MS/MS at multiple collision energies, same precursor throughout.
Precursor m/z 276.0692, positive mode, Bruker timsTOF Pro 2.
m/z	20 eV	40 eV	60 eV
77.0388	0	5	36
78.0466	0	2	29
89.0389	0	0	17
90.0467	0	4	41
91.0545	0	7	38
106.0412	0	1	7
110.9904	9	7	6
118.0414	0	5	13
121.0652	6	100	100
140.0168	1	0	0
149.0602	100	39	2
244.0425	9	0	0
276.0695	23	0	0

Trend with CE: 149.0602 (C9H9O2+) dominant early, 121.0652 (C8H9O+) dominant late.
Which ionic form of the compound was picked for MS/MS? [M+H]+
Major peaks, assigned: 149.0602 C9H9O2+, 121.0652 C8H9O+, 118.0414 C8H6O+, 91.0545 C7H7+, 90.0467 C7H6+, 89.0389 C7H5+, 78.0466 C6H6+, 77.0388 C6H5+
Give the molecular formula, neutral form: C14H13NO3S
Structure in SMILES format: COC(=O)c1ccc(CNC(=O)c2ccsc2)cc1
